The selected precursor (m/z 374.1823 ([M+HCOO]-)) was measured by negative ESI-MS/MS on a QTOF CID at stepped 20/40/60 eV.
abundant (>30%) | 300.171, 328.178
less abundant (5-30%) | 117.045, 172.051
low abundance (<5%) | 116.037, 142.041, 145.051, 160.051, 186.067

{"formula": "C17H23N5O2", "smiles": "c1cc(C(=O)NCCC2CCC(C)(C)CO2)cc(-n2cnnn2)c1", "name": "N-[2-(5,5-dimethyloxan-2-yl)ethyl]-3-(1H-1,2,3,4-tetrazol-1-yl)benzamide"}
